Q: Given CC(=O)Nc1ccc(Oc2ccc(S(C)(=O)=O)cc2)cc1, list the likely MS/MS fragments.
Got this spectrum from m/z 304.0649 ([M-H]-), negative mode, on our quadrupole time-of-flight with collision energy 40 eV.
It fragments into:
M/Z Intensity Ion
134.025 1.00 C7H4NO2-
225.080 0.75 C14H11NO2-
149.048 0.43 C8H7NO2-
183.069 0.10 C12H9NO-
182.061 0.08 C12H8NO-
171.011 0.05 C7H7O3S-
198.055 0.05
106.030 0.05 C6H4NO-
155.017 0.05 C7H7O2S-
155.988 0.03 C6H4O3S-
78.036 0.02 C5H4N-
304.065 0.02 C15H14NO4S-
